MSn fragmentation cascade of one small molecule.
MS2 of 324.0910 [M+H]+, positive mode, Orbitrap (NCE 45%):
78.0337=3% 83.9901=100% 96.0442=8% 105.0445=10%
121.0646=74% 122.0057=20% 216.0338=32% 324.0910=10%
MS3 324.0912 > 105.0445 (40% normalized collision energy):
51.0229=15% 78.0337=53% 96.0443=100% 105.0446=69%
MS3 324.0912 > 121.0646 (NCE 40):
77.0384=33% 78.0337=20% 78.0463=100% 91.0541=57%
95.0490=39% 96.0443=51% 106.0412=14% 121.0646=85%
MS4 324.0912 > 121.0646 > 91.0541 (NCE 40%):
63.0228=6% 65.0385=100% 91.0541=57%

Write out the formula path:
C16H14N5OS+ -(C8H5N5S)-> C8H9O+ -(CH2O)-> C7H7+
FORMULA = C16H13N5OS
SMILES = COc1ccc(Cc2nnc3sc(-c4ccccn4)nn23)cc1
NAME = 3-(4-methoxybenzyl)-6-(pyridin-2-yl)[1,2,4]triazolo[3,4-b][1,3,4]thiadiazole
